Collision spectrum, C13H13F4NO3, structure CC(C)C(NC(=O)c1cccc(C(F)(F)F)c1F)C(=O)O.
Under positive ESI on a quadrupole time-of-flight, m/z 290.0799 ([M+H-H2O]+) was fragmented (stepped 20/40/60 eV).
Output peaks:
m/z (Th)	INTENSITY	assignment
143.013	4.3
163.017	47.1
191.012	100.0	C8H3F4O+
262.085	47.1	C12H12F4NO+
